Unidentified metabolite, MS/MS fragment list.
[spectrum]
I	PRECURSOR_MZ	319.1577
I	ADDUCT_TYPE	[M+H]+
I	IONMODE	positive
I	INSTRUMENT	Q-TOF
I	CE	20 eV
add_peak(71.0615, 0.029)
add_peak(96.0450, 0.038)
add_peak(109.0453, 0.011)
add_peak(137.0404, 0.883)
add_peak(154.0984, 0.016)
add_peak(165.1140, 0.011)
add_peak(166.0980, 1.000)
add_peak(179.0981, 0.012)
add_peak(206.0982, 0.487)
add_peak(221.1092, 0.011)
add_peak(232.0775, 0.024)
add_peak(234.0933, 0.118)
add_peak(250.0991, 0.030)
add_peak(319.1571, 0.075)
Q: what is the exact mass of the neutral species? 318.1492. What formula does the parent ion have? C16H20FN4O2+. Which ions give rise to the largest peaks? 206.0982 C12H13FNO+, 166.0980 C8H12N3O+, 137.0404 C8H6FO+. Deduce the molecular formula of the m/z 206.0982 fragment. C12H13FNO+. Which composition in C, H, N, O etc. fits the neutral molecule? C16H19FN4O2. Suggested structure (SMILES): C1CCN(C(=O)c2cc(C)ccc2F)C1c1nc(N(C)C)no1.
